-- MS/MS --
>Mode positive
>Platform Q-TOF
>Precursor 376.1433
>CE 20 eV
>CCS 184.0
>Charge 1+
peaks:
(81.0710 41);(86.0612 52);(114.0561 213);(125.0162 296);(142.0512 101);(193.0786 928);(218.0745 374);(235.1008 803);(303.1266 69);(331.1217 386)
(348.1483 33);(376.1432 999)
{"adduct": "[M+H]+", "formula": "C19H22ClN3O3", "fragments": "331.1217 C18H20ClN2O2+; 235.1008 C13H16ClN2+; 193.0786 C12H14Cl+; 125.0162 C7H6Cl+; 114.0561 C5H8NO2+", "smiles": "NC(=O)C1CCC(c2nc(C3(c4cccc(Cl)c4)CCCCC3)no2)O1"}
